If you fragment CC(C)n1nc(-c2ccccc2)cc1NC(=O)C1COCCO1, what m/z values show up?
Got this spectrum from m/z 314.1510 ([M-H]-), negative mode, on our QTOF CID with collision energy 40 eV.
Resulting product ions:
158.072	100
184.052	39
200.116	3
210.067	3
228.077	41
272.104	16
314.151	18
Ion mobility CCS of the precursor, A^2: 184.3
